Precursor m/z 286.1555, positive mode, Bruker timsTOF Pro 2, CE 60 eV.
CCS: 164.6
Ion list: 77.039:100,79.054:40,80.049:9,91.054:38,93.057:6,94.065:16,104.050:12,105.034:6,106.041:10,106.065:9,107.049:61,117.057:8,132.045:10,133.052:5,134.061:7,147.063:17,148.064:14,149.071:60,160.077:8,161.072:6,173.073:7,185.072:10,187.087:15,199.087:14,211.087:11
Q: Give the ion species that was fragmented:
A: [M+H]+
Q: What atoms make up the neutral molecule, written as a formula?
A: C16H19N3O2
Q: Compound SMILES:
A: C1(Nc2nc3cccc(C)c3o2)CCC(=O)NC1C1CC1
